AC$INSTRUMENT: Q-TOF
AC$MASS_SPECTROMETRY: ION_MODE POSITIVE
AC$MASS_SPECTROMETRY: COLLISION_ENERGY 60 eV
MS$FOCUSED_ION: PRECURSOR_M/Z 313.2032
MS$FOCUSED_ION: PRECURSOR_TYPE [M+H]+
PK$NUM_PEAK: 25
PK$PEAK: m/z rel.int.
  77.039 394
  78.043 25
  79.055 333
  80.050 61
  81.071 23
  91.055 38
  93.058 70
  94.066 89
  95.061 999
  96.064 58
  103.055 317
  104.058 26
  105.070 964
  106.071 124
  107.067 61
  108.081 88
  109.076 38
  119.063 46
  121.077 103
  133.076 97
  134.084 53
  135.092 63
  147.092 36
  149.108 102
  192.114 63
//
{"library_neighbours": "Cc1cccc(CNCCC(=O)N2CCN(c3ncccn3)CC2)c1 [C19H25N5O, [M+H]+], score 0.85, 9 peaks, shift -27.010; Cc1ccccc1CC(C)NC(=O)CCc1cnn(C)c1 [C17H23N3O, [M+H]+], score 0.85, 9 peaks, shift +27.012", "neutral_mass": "312.1950", "candidate_formulas": "C18H24N4O (+2.9 ppm), C11H21FN10 (+7.9 ppm), C15H28N4OS (-7.9 ppm), C12H29ClN4O3 (+9.9 ppm); 19 CHNOPSFCl formulas within 10 ppm", "formula": "C18H24N4O", "groups": "urea; benzene ring; pyrrolidine; pyrazole", "smiles": "CC(NC(=O)N1CCC(Cc2cnn(C)c2)C1)c1ccccc1"}
